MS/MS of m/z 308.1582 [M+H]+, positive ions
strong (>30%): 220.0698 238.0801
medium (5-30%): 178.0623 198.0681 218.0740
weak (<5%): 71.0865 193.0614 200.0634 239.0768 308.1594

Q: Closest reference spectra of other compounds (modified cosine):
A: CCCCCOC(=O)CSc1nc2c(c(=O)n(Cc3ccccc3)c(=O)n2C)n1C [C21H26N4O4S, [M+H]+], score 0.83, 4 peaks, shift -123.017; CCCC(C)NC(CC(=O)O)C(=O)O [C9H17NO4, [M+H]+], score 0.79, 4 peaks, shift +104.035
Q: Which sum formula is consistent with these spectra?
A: C13H20F3N3O2
Q: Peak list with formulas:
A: 238.0801 C8H11F3N3O2+; 220.0698 C8H9F3N3O+; 198.0681 C8H9FN3O2+
Q: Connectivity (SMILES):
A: FC(F)(F)c1nn(CC(=O)NC(C)(C)CC)cc1CCO
Q: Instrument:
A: Bruker timsTOF Pro 2
Q: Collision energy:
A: 20 eV
Q: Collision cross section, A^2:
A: 172.0
